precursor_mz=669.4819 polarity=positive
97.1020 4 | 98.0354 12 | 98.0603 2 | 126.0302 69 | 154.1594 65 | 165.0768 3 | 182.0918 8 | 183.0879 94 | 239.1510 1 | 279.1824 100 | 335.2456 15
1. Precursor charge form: [2M+H]+
2. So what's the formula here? C18H30N4O2
3. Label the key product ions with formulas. 335.2456 C18H31N4O2+, 279.1824 C14H23N4O2+, 183.0879 C7H11N4O2+, 154.1594 C10H20N+, 126.0302 C4H4N3O2+
4. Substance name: 2-(1-tert-butyl-5-oxo-4,5-dihydro-1H-1,2,4-triazol-4-yl)-N-cyclopropyl-N-(4-methylcyclohexyl)acetamide
5. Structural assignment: CC1CCC(N(C(=O)Cn2cnn(C(C)(C)C)c2=O)C2CC2)CC1
6. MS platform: Bruker timsTOF Pro 2
7. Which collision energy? 60 eV
8. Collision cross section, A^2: 276.0
